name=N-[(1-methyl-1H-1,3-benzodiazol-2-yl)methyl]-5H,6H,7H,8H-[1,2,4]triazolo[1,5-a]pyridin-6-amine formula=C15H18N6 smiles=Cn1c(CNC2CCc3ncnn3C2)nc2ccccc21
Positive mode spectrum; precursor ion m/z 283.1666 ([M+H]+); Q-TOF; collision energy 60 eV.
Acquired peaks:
**major [above 30% of base peak]** 145.077, 77.039, 92.050
**moderate [5-30%]** 103.042, 133.077, 128.050, 118.066, 104.049, 117.057, 122.072, 91.055, 129.046, 119.061, 130.052, 116.050
